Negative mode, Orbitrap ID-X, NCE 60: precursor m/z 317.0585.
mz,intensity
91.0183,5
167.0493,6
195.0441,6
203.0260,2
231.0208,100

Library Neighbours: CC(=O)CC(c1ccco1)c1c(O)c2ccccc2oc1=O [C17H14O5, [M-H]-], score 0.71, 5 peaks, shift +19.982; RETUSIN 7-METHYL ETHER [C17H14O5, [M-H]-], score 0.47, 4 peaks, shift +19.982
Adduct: [M-H]-
Formula: C17H15ClO4
Fragments: 231.0208 C13H8ClO2-, 91.0183 C6H3O-
Smiles: CC(C)(Oc1ccc(C(=O)c2ccc(Cl)cc2)cc1)C(=O)O
Name: Fenofibric acid
